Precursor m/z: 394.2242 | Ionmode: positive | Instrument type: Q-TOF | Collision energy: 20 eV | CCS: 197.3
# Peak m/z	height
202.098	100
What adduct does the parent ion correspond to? [M+H]+
Which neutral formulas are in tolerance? C22H27N5O2 (+1.1 ppm), C15H32N5O5P (+7.2 ppm), C20H26F3N5 (+7.4 ppm), C13H30F3N5O5 (-7.6 ppm); 44 CHNOPSFCl formulas within 10 ppm
Based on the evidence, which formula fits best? C22H27N5O2
Which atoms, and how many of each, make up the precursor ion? C22H28N5O2+
Which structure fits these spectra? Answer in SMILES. COc1cccc(N2CCN(Cc3c(C)nn(C)c3Oc3cccnc3)CC2)c1
